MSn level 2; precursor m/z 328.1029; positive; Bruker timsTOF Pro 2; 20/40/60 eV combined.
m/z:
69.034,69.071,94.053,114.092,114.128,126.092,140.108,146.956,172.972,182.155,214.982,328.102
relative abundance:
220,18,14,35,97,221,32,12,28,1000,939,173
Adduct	[M+H]+
Formula	C14H22BrN3O
Smiles	CCN(CCC1CC1)C(=O)CC(C)n1cc(Br)cn1
Name	3-(4-bromo-1H-pyrazol-1-yl)-N-(2-cyclopropylethyl)-N-ethylbutanamide
